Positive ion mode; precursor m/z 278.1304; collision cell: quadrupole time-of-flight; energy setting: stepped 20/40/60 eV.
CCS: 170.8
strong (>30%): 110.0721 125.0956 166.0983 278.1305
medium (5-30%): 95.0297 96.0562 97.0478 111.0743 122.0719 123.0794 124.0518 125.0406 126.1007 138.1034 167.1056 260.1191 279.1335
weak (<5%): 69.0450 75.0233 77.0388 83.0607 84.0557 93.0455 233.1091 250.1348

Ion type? [M+H]+. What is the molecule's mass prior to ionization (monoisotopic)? 277.1227. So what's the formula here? C14H16FN3O2. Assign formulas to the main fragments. 260.1191 C14H15FN3O+; 96.0562 C4H6N3+; 95.0297 C6H4F+. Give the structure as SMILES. c1(C(C)C)cc(NC(=O)COc2ccc(F)cc2)[nH]n1. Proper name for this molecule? 2-(4-fluorophenoxy)-N-[3-(propan-2-yl)-1H-pyrazol-5-yl]acetamide.
